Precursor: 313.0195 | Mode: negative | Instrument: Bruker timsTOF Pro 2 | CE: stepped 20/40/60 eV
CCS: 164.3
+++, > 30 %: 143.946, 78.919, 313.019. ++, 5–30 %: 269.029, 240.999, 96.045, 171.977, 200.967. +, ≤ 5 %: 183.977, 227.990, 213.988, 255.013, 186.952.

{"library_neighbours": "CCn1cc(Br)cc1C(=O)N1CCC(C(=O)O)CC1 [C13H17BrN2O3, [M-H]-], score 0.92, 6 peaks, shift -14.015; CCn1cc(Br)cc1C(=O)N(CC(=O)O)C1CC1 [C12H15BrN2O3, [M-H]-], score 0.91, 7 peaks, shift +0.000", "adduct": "[M-H]-", "formula": "C12H15BrN2O3", "diagnostic_ions": "78.919 = bromide", "name": "2-[1-(4-bromo-1-ethyl-1H-pyrrol-2-yl)-N-(prop-2-en-1-yl)formamido]acetic acid", "smiles": "C=CCN(CC(=O)O)C(=O)c1cc(Br)cn1CC"}
